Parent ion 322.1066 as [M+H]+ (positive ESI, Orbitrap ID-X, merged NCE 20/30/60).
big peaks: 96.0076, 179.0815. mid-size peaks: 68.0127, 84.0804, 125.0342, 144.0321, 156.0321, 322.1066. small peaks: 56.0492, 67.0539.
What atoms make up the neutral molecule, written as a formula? C14H16ClN5O2. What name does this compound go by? 5-chloro-N-methyl-N-[1-(1,2-oxazole-5-carbonyl)piperidin-4-yl]pyrimidin-2-amine. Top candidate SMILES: c1(N(C)C2CCN(C(=O)c3ccno3)CC2)ncc(Cl)cn1.
